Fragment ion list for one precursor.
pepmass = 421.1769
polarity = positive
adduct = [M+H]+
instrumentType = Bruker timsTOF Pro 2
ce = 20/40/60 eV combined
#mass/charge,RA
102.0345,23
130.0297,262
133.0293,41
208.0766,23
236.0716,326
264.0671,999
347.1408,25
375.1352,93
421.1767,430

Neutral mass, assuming [M+H]+: 421.1769 - 1.0073 = 420.1696 Da.
There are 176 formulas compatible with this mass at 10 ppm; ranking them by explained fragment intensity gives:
C24H24N2O5 +2.6 ppm, 100%
C15H26FN6O5P +2.4 ppm, 97%
C14H33N2O8PS +0.2 ppm, 62%
Parsimony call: C24H24N2O5 (+2.6 ppm, RDBE 14) beats C15H26FN6O5P, which covers the fragments equally but needs more heteroatom kinds.
Here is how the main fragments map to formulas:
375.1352 C22H19N2O4+, loss of ethanol (C2H6O)
264.0671 C16H10NO3+, loss of C8H15NO2
236.0716 C15H10NO2+, loss of C9H15NO3
133.0293 C8H5O2+, loss of C16H20N2O3
130.0297 C8H4NO+, loss of C16H21NO4
The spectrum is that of ethyl 1-{3-[(1,3-dioxo-2,3-dihydro-1H-isoindol-2-yl)methyl]benzoyl}piperidine-3-carboxylate, C24H24N2O5, SMILES CCOC(=O)C1CCCN(C(=O)c2cccc(CN3C(=O)c4ccccc4C3=O)c2)C1.
